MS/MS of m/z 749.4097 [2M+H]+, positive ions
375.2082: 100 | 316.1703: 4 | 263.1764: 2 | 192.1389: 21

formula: C21H27FN2O3
fragments: 375.2082 C21H28FN2O3+; 316.1703 C19H23FNO2+
smiles: CC(=O)NC12CC3CC(C1)CC(C(=O)NCCOc1ccccc1F)(C3)C2
name: 3-acetamido-N-[2-(2-fluorophenoxy)ethyl]adamantane-1-carboxamide
instrument: Bruker timsTOF Pro 2
collision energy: 40 eV
ccs: 274.1
